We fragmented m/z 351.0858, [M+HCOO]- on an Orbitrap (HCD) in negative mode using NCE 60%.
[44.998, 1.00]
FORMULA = C14H15ClN4O2
SMILES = c1cc(Cl)cc(OC(C)C(=O)N2CCn3cnnc3C2)c1
NAME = 2-(3-CHLOROPHENOXY)-1-{5H,6H,7H,8H-[1,2,4]TRIAZOLO[4,3-A]PYRAZIN-7-YL}PROPAN-1-ONE
